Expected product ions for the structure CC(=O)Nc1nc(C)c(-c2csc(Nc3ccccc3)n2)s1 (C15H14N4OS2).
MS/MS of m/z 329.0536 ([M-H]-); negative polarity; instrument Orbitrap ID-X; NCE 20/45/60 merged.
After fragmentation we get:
STRONG (>30%) | 83.0245; 117.0452; 329.0533 [C15H13N4OS2-]
MEDIUM (5-30%) | 57.9751; 135.0016 [C6H3N2S-]; 152.0281; 168.9889; 287.0422 [C13H11N4S2-]
